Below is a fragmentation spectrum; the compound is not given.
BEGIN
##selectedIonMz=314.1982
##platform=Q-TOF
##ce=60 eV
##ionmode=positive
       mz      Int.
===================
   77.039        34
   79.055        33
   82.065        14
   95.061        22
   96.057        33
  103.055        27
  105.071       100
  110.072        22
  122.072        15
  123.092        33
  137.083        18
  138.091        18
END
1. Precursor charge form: [M+H]+
2. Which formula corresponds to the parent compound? C17H23N5O
3. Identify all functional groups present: amide, tertiary amine, benzene ring
4. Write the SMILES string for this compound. Cc1nnc2n1CCN(CCC(=O)NC(C)c1ccccc1)C2
